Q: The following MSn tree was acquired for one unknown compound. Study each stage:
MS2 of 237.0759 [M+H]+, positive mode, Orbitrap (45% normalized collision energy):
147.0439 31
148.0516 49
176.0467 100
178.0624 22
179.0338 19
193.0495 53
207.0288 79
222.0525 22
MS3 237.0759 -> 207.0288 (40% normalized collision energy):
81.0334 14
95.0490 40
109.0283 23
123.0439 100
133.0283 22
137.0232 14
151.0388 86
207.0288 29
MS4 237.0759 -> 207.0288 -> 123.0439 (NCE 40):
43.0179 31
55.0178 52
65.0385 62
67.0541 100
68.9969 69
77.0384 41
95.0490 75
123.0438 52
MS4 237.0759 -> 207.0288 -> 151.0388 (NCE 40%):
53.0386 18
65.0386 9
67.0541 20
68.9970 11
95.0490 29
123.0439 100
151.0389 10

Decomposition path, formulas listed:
C12H13O5+ -(C2H6)-> C10H7O5+ -(C2O2)-> C8H7O3+
formula: C12H12O5
class: Coumarins and derivatives
smiles: COc1cc2ccc(=O)oc2c(OC)c1OC
name: Dimethylfraxetin
